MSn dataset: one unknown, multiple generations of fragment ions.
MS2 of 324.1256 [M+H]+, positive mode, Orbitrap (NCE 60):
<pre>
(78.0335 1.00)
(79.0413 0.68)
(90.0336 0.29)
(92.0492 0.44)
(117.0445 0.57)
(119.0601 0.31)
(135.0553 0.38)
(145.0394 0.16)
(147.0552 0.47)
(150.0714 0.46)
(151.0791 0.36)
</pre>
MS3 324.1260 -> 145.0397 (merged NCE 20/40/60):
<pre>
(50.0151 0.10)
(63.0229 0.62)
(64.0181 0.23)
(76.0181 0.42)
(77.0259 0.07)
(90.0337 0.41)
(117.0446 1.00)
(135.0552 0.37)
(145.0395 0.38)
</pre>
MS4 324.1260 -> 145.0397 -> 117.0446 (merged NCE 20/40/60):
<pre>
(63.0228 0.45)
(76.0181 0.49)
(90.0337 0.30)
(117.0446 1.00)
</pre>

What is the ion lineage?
C17H15FN5O+ -(C9H10FN3)-> C8H5N2O+ -(CO)-> C7H5N2+
From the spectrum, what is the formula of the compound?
C17H14FN5O
Deduced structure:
C(=O)(c1cncc(-n2ccnn2)c1)N1CCCc2ccc(F)cc21
